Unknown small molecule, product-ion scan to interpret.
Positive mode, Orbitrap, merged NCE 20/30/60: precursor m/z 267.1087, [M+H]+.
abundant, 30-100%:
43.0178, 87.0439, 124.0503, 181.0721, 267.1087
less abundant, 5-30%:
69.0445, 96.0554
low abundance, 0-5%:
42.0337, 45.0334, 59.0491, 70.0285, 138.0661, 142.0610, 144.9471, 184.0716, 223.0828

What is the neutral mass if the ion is [M+H]+? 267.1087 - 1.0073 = 266.1014 Da.
Note: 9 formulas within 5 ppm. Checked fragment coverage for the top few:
C11H14N4O4 -0.3 ppm, 99%
C11H22O3S2 +1.5 ppm, 74%
C8H15FN4O5 -4.6 ppm, 50%
Best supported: C11H14N4O4, mass error -0.3 ppm, RDBE 7.
The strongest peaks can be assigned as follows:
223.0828 C9H11N4O3+, loss of C2H4O
181.0721 C7H9N4O2+, loss of C4H6O2
87.0439 C4H7O2+, loss of C7H8N4O2
43.0178 C2H3O+, loss of C9H12N4O3
Final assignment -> Doxofylline, C11H14N4O4, Cn1c(=O)c2c(ncn2CC2OCCO2)n(C)c1=O
